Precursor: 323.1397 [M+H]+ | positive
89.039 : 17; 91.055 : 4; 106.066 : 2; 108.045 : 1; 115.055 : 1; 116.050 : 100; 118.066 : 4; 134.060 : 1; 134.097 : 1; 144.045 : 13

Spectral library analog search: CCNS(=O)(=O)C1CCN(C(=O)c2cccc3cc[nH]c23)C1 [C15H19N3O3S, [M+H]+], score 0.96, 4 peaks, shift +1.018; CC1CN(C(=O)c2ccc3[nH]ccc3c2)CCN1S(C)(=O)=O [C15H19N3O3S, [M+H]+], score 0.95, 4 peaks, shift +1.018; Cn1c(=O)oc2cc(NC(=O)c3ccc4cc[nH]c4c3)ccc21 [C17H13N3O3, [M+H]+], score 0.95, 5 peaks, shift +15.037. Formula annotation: C19H18N2O3. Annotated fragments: 144.045 C9H6NO+, 118.066 C8H8N+, 116.050 C8H6N+. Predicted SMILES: CC(C)(C(=O)O)c1ccc(NC(=O)c2cccc3cc[nH]c23)cc1. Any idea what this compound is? 2-[4-(1H-indole-7-amido)phenyl]-2-methylpropanoic acid. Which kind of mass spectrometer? Bruker timsTOF Pro 2. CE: 60 eV. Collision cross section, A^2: 184.2.
